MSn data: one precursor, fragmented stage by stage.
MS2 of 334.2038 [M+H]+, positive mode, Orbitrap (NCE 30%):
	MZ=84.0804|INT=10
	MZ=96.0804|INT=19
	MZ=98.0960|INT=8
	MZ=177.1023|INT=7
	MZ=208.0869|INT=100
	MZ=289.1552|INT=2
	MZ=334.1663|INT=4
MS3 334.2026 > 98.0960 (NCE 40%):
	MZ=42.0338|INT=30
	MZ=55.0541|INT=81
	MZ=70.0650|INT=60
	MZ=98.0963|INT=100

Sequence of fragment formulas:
C20H24N5+ -(C14H12N4)-> C6H12N+
Provide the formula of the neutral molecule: C20H23N5. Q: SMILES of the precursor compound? CN1CCC(CN(C)c2nc(-c3cccnc3)nc3ccccc23)C1.
